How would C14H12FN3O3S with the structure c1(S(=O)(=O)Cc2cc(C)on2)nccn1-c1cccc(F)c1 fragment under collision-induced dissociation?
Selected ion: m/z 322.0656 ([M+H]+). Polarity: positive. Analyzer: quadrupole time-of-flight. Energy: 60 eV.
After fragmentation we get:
83.0299 (12) / 95.0300 (36) C6H4F+ / 96.0413 (21) / 101.0396 (12) / 107.0300 (17) / 108.0378 (30) / 109.0454 (51) C7H6F+ / 122.0409 (57) / 123.0483 (21) / 134.0413 (28) / 135.0490 (100) / 148.0566 (29) / 150.0365 (34) / 161.0516 (13) C9H6FN2+ / 162.0592 (11) / 163.0677 (27) C9H8FN2+ / 174.0598 (17) / 175.0676 (46) / 187.0681 (10) / 214.0792 (16)
Collision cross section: 165.2
